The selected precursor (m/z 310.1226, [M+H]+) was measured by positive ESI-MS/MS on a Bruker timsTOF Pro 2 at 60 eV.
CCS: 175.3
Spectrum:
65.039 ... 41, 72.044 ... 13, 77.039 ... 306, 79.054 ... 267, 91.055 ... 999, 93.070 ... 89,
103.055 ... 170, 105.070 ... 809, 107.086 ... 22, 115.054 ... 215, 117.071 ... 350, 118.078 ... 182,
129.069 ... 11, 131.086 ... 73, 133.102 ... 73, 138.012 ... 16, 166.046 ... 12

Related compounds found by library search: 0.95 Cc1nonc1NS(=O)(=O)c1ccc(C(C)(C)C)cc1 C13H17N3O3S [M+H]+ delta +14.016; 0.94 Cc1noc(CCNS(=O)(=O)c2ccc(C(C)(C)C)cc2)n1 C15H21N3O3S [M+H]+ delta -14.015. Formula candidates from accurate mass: C12H13F2N7O (+1.2 ppm), C14H19N3O3S (+2.0 ppm), C14H19F4NS (-6.8 ppm), C15H20NO4P (+7.5 ppm), C7H19F3N5O3P (-7.9 ppm); 38 CHNOPSFCl formulas within 10 ppm. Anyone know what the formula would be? C14H19N3O3S. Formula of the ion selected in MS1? C14H20N3O3S+. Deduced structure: c1cc(S(=O)(=O)Nc2nonc2CC)ccc1C(C)(C)C. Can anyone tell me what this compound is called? 4-tert-butyl-N-(4-ethyl-1,2,5-oxadiazol-3-yl)benzene-1-sulfonamide.
